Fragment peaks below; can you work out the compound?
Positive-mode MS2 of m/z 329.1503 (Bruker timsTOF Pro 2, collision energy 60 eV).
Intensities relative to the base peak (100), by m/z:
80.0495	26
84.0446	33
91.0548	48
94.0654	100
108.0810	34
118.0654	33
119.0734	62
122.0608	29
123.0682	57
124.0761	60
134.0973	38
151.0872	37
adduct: [M+H]+
neutral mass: 328.1423
precursor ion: C18H21N2O4+
fragments: 124.0761 C7H10NO+; 123.0682 C7H9NO+; 119.0734 C8H9N+; 94.0654 C6H8N+; 91.0548 C7H7+
diagnostic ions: 91.0548 = benzyl/tropylium
formula: C18H20N2O4
smiles: Cc1nc(C2CC2)oc1C(=O)N(C)C(Cc1ccccc1)C(=O)O
